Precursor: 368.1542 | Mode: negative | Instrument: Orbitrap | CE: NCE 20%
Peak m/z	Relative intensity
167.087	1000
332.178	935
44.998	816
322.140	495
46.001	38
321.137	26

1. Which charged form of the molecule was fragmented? [M+Cl]-
2. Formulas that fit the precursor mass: C15H28ClF4N (+0.5 ppm), C21H23N3O (+2.1 ppm), C10H26ClF2N7O (-2.2 ppm), C13H24F5N3O (+2.5 ppm), C13H27F4N3S (-4.2 ppm); 15 CHNOPSFCl formulas within 5 ppm
3. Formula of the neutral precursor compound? C21H23N3O
4. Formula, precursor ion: C21H23ClN3O-
5. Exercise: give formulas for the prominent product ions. 332.178 C21H22N3O-; 167.087 C13H11-
6. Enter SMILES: Cc1cc(NC(=O)C(c2ccccc2)c2ccccc2)n(C(C)C)n1
